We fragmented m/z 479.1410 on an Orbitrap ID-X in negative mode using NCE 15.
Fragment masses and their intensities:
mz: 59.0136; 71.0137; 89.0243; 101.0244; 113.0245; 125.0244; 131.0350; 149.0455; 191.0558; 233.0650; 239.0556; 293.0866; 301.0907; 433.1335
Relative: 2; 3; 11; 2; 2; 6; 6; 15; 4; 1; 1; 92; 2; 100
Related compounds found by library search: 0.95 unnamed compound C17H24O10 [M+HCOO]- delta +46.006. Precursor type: [M+HCOO]-. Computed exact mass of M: 434.1424. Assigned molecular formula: C18H26O12. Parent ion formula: C19H27O14-. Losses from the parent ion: CH2O2 (formic acid from the adduct) to 433.1335. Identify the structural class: Organooxygen compounds / Carbohydrates and carbohydrate conjugates. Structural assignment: COc1cc(OC2OC(COC3OCC(O)C(O)C3O)C(O)C(O)C2O)ccc1O. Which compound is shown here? 2-(4-Hydroxy-3-methoxyphenoxy)-6-[(3,4,5-trihydroxyoxan-2-yl)oxymethyl]oxane-3,4,5-triol. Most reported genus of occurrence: Atractylodes.
